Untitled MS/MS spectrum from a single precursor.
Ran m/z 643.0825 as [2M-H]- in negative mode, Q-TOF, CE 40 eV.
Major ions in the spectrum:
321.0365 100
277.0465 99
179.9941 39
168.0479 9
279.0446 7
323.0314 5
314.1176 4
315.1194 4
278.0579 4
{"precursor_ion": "C28H27N4O6S4-", "formula": "C14H14N2O3S2", "groups": "carboxylic acid; amide; pyrrolidine; thiophene; thiazole", "smiles": "C1(C(=O)O)CCCN1C(=O)c1sc(-c2cccs2)nc1C"}
